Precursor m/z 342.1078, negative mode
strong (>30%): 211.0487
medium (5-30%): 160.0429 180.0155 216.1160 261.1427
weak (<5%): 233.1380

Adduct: [M-H]-
Formula: C15H16F3N3O3
Smiles: COCC(CO)NC(=O)c1ccn(-c2cccc(C(F)(F)F)c2)n1
Instrument: Bruker timsTOF Pro 2
Collision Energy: 20 eV
Ccs: 184.6
